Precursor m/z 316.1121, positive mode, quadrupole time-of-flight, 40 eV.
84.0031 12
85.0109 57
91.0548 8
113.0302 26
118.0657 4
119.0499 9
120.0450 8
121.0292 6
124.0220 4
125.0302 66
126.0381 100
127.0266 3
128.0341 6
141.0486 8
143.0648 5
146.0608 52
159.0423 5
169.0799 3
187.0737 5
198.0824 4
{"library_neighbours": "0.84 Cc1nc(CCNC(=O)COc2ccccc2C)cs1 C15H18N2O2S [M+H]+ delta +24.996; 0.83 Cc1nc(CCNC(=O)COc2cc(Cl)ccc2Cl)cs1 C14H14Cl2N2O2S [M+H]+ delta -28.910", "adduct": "[M+H]+", "candidate_formulas": "C16H17N3O2S (+2.1 ppm), C15H22ClNO2S (-3.7 ppm), C10H19F2N3O4S (-5.1 ppm), C9H18FN3O8 (-9.4 ppm); 48 CHNOPSFCl formulas within 10 ppm", "formula": "C16H17N3O2S", "fragments": "146.0608 C9H8NO+, 126.0381 C6H8NS+, 125.0302 C6H7NS+, 119.0499 C8H7O+, 113.0302 C5H7NS+", "smiles": "Cc1nc(CCNC(=O)C(C)Oc2ccccc2C#N)cs1"}
